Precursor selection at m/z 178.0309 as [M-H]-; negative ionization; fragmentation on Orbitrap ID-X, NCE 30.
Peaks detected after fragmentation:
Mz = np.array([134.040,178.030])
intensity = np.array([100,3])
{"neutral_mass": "179.0383", "formula": "C9H6FNO2", "smiles": "O=C(O)c1c[nH]c2cccc(F)c12", "name": "4-FLUORO-1H-INDOLE-3-CARBOXYLIC ACID"}
